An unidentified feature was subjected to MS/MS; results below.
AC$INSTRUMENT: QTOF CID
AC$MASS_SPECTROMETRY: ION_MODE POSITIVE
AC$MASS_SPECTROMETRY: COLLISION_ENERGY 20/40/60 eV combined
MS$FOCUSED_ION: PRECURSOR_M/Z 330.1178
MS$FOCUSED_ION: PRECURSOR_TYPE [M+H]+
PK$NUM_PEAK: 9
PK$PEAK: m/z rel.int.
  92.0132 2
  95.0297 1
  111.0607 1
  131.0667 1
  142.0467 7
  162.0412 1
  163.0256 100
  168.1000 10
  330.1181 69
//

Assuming [M+H]+, what neutral mass results? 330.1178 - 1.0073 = 329.1105 Da.
Elemental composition C13H14F3N5O2 (+1.7 ppm, RDBE 8), picked from 55 formulas within 10 ppm.
Subformula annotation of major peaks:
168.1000 C7H13F3N+, loss of C6H2N4O2
163.0256 C6H3N4O2+, loss of C7H12F3N
The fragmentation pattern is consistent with C1C(C(F)(F)F)CCC(C)N1C(=O)c1n[nH]c2c(=O)[nH]cnc12, formula C13H14F3N5O2.
